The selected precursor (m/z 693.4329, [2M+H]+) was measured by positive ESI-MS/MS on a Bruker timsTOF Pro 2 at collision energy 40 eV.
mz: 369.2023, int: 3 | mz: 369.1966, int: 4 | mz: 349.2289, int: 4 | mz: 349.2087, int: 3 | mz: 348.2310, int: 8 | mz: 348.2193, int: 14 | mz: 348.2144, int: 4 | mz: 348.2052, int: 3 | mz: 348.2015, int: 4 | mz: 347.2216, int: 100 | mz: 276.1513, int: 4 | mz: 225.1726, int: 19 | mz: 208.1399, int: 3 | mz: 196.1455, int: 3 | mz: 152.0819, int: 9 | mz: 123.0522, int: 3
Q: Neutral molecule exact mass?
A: 346.2117
Q: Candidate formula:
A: C17H26N6O2
Q: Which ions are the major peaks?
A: 225.1726 C11H21N4O+; 152.0819 C7H10N3O+
Q: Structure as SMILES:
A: CCN1CCOC(CNC(=O)CCc2c[nH]cn2)C1c1ccnn1C
Q: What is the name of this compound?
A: N-{[(2S,3S)-4-ethyl-3-(1-methyl-1H-pyrazol-5-yl)morpholin-2-yl]methyl}-3-(1H-imidazol-4-yl)propanamide
